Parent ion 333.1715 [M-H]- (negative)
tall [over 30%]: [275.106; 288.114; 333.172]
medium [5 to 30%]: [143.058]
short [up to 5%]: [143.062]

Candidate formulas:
C20H30S2 (-0.3 ppm), C20H22N4O (-1.8 ppm), C14H24F2N4O3 (-8.6 ppm); 31 CHNOPSFCl formulas within 10 ppm
Suggest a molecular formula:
C20H22N4O
For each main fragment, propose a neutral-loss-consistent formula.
288.114 C18H14N3O-, 275.106 C17H13N3O-
What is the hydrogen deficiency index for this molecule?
12
Which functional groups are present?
amide; tertiary amine; benzene ring; pyrazole
Can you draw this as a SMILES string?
CN(C)CC(NC(=O)c1ccc(-n2cccn2)cc1)c1ccccc1
Instrument:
Bruker timsTOF Pro 2
CE:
20/40/60 eV combined
Collision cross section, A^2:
191.9
